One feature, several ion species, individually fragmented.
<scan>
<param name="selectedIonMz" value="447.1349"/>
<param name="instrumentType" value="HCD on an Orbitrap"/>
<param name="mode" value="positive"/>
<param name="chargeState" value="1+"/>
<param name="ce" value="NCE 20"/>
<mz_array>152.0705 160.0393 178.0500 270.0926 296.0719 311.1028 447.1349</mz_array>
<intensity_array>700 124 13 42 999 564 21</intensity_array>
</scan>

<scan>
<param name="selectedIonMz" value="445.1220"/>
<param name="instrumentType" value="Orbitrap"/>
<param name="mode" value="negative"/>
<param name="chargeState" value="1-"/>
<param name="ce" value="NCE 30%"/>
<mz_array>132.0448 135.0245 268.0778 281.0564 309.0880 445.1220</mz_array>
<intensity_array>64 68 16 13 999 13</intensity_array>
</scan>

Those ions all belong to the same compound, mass 446.1276 from 447.1349 as [M+H]+, 446.1293 from 445.1220 as [M-H]-.
Give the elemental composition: C25H19FN2O5
Give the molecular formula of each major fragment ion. from the [M-H]- precursor, 309.0880 C17H13N2O4-, 132.0448 C8H6NO-
Assigned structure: O=C(Cc1ccc(F)cc1)Nc1c(C(=O)Nc2ccc3c(c2)OCCO3)oc2ccccc12
